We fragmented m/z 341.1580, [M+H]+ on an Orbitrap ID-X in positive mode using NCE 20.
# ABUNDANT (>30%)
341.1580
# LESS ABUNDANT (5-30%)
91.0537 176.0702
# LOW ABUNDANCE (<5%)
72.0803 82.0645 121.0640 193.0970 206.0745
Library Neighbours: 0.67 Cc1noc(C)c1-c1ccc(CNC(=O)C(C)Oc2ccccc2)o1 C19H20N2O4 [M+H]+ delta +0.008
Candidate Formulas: C14H24N6S2 (+1.0 ppm), C16H19F3N4O (-1.1 ppm), C15H26F2O4S (-3.7 ppm); 26 CHNOPSFCl formulas within 5 ppm
Formula: C16H19F3N4O
Diagnostic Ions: 91.0537 = benzyl/tropylium
Rdbe: 8
Smiles: Cn1c(C(F)(F)F)nn(C2CCN(Cc3ccccc3)CC2)c1=O
Name: 1-(1-benzylpiperidin-4-yl)-4-methyl-3-(trifluoromethyl)-4,5-dihydro-1H-1,2,4-triazol-5-one
